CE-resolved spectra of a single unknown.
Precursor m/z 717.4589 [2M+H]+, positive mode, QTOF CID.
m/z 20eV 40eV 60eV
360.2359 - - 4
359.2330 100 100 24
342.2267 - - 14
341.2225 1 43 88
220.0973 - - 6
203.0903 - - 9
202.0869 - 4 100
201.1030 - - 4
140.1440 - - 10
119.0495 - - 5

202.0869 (C12H12NO2+) becomes the base peak at high energy, while 359.2330 (C21H31N2O3+) holds that role at low energy.
{"fragments": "359.2330 C21H31N2O3+, 341.2225 C21H29N2O2+, 202.0869 C12H12NO2+", "formula": "C21H30N2O3", "smiles": "C(NC(=O)c1cccc(CN2CCCC2=O)c1)C1(CCO)CCCCC1"}
